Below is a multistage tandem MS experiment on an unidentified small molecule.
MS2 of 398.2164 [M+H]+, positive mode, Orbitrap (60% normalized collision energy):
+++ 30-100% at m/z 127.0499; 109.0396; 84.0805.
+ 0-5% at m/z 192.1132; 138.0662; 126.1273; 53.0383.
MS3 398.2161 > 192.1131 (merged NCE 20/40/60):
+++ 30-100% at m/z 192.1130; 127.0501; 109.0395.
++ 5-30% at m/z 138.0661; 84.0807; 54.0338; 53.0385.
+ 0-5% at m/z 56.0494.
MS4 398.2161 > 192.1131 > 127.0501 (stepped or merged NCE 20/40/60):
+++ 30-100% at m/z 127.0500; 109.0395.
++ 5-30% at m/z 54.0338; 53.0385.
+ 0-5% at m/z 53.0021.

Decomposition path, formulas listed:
C19H27F3N5O+ -(C9H13F3N2)-> C10H14N3O+
formula	C19H26F3N5O
smiles	CCC(CC)n1nc(C)cc1C(=O)N1CCCC(n2ccc(C(F)(F)F)n2)C1
